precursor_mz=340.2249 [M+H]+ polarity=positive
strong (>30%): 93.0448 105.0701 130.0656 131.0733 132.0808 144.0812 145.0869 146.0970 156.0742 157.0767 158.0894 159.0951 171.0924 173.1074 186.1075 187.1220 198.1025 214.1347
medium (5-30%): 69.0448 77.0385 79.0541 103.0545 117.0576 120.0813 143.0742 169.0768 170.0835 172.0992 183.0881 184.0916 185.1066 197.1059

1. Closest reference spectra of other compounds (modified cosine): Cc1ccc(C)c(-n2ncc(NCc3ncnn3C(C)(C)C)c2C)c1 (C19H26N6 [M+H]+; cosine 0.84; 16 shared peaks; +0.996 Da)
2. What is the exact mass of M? 339.2171
3. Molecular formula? C18H25N7
4. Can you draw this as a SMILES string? Cc1ccc(C)c(-n2ncc(NCc3nnnn3C(C)(C)C)c2C)c1
5. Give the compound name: N-[(1-tert-butyl-1H-1,2,3,4-tetrazol-5-yl)methyl]-1-(2,5-dimethylphenyl)-5-methyl-1H-pyrazol-4-amine
6. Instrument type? Bruker timsTOF Pro 2
7. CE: 60 eV
8. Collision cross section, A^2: 188.5
